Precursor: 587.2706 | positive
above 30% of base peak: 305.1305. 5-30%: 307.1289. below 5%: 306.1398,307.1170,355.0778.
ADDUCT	[2M+Na]+
NEUTRAL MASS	282.1402
FORMULA	C14H22N2O2S
INSTRUMENT	Bruker timsTOF Pro 2
COLLISION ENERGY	20 eV
CCS	230.5
